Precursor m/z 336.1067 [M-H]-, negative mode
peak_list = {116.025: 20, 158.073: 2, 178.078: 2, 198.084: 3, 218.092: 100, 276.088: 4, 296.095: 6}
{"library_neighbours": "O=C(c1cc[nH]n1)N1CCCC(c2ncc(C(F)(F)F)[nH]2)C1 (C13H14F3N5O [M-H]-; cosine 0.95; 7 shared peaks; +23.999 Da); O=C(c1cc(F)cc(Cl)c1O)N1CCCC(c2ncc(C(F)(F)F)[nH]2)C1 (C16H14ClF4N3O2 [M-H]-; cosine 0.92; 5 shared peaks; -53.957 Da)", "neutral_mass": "337.1150", "candidate_formulas": "C10H23ClF2N3O3P (+1.8 ppm), C15H14F3N5O (-3.2 ppm), C17H17F2NO4 (+4.2 ppm), C12H23F4NOS2 (-5.2 ppm), C17H21Cl2N3 (+8.1 ppm); 62 CHNOPSFCl formulas within 10 ppm", "formula": "C15H14F3N5O", "fragments": "296.095 C15H11FN5O-, 276.088 C15H10N5O-, 218.092 C9H11F3N3-, 116.025 C6H2N3-", "smiles": "N#Cc1c[nH]c(C(=O)N2CCCC(c3ncc(C(F)(F)F)[nH]3)C2)c1", "instrument": "Bruker timsTOF Pro 2", "collision_energy": "40 eV", "ccs": "182.2"}
